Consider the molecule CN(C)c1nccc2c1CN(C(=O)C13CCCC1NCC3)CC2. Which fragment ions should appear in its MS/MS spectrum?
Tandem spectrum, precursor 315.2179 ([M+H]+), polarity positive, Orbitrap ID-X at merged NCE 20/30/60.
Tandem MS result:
[110.096|100 C7H12N+,315.218|70 C18H27N4O+,178.134|66 C10H16N3+,149.107|34 C9H13N2+,163.123|27 C10H15N2+,206.129|19 C11H16N3O+,82.065|13 C5H8N+,156.102|11,161.107|11 C10H13N2+,81.070|8 C6H9+,138.091|5 C8H12NO+,136.076|4 C8H10NO+,147.092|4 C9H11N2+,93.070|4 C7H9+,69.070|4 C5H9+,108.081|4 C7H10N+,67.054|3 C5H7+,91.054|3 C7H7+,120.081|3 C8H10N+]
